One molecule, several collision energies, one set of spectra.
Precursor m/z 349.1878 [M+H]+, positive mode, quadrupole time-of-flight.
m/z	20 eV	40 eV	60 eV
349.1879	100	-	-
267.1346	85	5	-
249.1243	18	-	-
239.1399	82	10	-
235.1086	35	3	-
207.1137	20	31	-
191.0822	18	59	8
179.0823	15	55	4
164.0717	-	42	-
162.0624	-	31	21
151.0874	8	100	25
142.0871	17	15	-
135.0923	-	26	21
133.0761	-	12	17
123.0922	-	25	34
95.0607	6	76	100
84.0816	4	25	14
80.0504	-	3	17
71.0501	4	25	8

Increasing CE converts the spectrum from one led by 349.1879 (C17H25N4O4+) to one led by 95.0607 (C5H7N2+).
Formula	C17H24N4O4
Smiles	COCC1CN(C(=O)c2cc(Cn3cc(C)cn3)on2)CC(C)(C)O1
Name	6-(methoxymethyl)-2,2-dimethyl-4-{5-[(4-methyl-1H-pyrazol-1-yl)methyl]-1,2-oxazole-3-carbonyl}morpholine
